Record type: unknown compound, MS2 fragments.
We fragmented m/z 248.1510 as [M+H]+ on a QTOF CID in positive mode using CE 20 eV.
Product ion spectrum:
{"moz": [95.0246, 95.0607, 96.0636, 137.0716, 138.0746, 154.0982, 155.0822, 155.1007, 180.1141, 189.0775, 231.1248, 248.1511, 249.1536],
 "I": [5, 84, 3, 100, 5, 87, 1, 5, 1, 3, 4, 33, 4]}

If [M+H]+ is correct, the neutral compound is 248.1510 - 1.0073 = 247.1437 Da.
How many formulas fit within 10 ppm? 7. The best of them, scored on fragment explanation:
C12H17N5O +1.7 ppm, 94%
C9H18FN5O2 -3.0 ppm, 58%
C12H25NS2 +3.6 ppm, 2%
C10H22N3O2P -5.0 ppm, 57%
C12H17N5O (+1.7 ppm, RDBE 7) gives the best fit to the product ions.
Observed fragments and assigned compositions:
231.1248 C12H15N4O+, loss of ammonia (H3N)
154.0982 C7H12N3O+, loss of C5H6N2
137.0716 C7H9N2O+, loss of C5H9N3
95.0607 C5H7N2+, loss of C7H11N3O
95.0246 C4H3N2O+, loss of C8H15N3
The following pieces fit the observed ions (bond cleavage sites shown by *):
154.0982 *NC(=O)c1ccn(C(C)C)n1
137.0716 *C(=O)c1ccn(C(C)C)n1
95.0607 *C(C)c1ncc[nH]1
95.0246 *C(=O)c1ccn(*)n1
Identified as N-[(1S)-1-(1H-imidazol-2-yl)ethyl]-1-(propan-2-yl)-1H-pyrazole-3-carboxamide (C12H17N5O); SMILES: CC(NC(=O)c1ccn(C(C)C)n1)c1ncc[nH]1
